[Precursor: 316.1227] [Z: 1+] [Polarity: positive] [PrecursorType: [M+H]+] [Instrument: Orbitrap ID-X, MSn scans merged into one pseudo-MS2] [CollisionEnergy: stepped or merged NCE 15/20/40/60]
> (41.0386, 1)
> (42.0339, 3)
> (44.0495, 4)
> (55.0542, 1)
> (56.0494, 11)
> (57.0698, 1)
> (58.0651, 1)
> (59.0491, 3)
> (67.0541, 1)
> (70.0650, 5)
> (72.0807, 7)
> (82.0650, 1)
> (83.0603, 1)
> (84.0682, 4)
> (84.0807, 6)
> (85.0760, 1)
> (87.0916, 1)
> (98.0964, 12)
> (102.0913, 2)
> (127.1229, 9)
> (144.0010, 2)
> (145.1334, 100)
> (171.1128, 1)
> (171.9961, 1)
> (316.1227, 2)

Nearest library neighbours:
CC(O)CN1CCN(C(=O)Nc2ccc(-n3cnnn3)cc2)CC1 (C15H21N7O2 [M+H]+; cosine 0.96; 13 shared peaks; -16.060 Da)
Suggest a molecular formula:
C14H19ClFN3O2
Elemental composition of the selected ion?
C14H20ClFN3O2+
Key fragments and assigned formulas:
145.1334 C7H17N2O+, 98.0964 C6H12N+, 56.0494 C3H6N+
Suggested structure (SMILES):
N1(CC(C)O)CCN(C(=O)Nc2cc(F)cc(Cl)c2)CC1
